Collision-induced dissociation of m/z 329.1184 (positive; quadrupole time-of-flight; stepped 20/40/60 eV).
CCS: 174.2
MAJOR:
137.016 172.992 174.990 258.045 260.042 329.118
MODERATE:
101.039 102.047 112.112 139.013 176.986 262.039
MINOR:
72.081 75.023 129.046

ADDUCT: [M+H]+
NEUTRAL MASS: 328.1109
PRECURSOR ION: C16H23Cl2N2O+
FRAGMENTS: 258.045 C12H14Cl2NO+, 172.992 C8H7Cl2+, 137.016 C8H6Cl+, 102.047 C8H6+, 101.039 C8H5+
NEUTRAL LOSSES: C4H9N (pyrrolidine) to 258.045
FORMULA: C16H22Cl2N2O
RDBE: 6
GROUPS: amide, tertiary amine, benzene ring, pyrrolidine, aryl chloride
SMILES: CC(C(=O)NCC(C)N1CCCC1)c1c(Cl)cccc1Cl
NAME: 2-(2,6-dichlorophenyl)-N-[2-(pyrrolidin-1-yl)propyl]propanamide
